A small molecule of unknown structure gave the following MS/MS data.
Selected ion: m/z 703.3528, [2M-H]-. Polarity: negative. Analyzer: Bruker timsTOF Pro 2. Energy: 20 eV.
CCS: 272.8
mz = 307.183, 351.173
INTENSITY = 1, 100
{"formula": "C18H25FN2O4", "smiles": "CCC(C)C(NC(=O)c1ccc(NC(=O)CC(C)C)c(F)c1)C(=O)O", "name": "(2S,3S)-2-{[3-fluoro-4-(3-methylbutanamido)phenyl]formamido}-3-methylpentanoic acid"}
